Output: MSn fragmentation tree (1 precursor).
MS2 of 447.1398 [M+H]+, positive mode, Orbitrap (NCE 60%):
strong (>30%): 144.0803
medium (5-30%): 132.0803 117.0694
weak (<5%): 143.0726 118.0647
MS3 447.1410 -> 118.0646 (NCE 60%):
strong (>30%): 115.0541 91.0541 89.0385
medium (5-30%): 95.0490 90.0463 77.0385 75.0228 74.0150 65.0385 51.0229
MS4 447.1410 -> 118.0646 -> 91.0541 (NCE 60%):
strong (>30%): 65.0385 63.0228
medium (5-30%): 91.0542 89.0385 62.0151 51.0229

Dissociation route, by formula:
C22H27N2O4S2+ -(C14H19NO4S2)-> C8H8N+ -(CHN)-> C7H7+
{"formula": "C22H26N2O4S2", "smiles": "CCc1ccc(S(=O)(=O)C2CS(=O)(=O)CC2NCCc2c[nH]c3ccccc23)cc1"}
